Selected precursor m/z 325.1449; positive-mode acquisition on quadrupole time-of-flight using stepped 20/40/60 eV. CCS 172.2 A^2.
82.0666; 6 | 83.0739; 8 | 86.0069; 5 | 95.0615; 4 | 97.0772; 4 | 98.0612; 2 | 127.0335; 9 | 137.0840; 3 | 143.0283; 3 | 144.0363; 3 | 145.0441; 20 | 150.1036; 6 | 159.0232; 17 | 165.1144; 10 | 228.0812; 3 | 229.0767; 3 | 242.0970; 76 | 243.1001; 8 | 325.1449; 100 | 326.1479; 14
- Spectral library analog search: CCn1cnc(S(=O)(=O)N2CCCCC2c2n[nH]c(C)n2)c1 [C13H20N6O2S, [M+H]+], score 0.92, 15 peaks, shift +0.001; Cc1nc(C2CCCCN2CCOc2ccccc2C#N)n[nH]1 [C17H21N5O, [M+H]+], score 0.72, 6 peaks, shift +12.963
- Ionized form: [M+H]+
- Mass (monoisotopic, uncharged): 324.1368
- Provide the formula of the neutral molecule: C13H20N6O2S
- What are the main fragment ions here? 242.0970 C10H16N3O2S+; 165.1144 C8H13N4+; 150.1036 C8H12N3+; 83.0739 C5H9N+; 82.0666 C5H8N+
- Structure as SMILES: Cc1nc(C2CCCCN2S(=O)(=O)c2cn(C)c(C)n2)n[nH]1
